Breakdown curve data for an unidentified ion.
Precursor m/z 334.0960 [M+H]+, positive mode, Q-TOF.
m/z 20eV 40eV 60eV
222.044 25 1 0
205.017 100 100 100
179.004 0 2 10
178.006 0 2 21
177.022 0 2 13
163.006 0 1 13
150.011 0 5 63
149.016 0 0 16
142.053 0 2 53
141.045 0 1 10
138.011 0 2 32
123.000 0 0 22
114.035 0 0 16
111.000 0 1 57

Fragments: 222.044 C10H9ClN3O+, 205.017 C10H6ClN2O+, 177.022 C9H6ClN2+, 142.053 C9H6N2+, 141.045 C9H5N2+, 111.000 C6H4Cl+
Formula: C16H16ClN3O3
Smiles: CC(NC(=O)c1cnn(-c2cccc(Cl)c2)c1)(C(=O)O)C1CC1
Name: 2-{[1-(3-chlorophenyl)-1H-pyrazol-4-yl]formamido}-2-cyclopropylpropanoic acid
